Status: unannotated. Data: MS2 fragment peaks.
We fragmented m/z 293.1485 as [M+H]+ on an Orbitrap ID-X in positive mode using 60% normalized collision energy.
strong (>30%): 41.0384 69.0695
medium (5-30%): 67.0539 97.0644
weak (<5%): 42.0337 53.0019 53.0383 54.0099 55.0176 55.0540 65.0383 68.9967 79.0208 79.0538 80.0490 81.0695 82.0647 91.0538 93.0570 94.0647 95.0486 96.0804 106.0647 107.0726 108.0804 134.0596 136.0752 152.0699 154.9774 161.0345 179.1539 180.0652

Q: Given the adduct [M+H]+, what is the neutral mass? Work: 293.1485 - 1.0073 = 292.1412 Da.
Candidates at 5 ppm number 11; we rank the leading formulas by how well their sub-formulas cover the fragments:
C15H20N2O4 -3.7 ppm, 99%
C9H21N6O3P -0.2 ppm, 98%
C8H17FN8O3 +1.6 ppm, 98%
C13H19F3N2O2 +4.7 ppm, 98%
C13H22F2N2OS -3.0 ppm, 97%
best_formula=C15H20N2O4 ppm_error=-3.7 rdbe=7
Peak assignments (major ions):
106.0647 C7H8N+, loss of C8H13NO4
97.0644 C6H9O+, loss of C9H12N2O3
93.0570 C6H7N+, loss of C9H14NO4
79.0538 C6H7+, loss of C9H14N2O4
69.0695 C5H9+, loss of C10H12N2O4
67.0539 C5H7+, loss of C10H14N2O4
41.0384 C3H5+, loss of C12H16N2O4
Substructure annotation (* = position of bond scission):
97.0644 *C(=O)C1(CC)CC1
69.0695 *C1(CC)CC1
67.0539 *C1(CC)CC1
Candidate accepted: c1c(C2CCN(C(=O)C3(CC)CC3)CC2)noc1C(=O)O, C15H20N2O4.
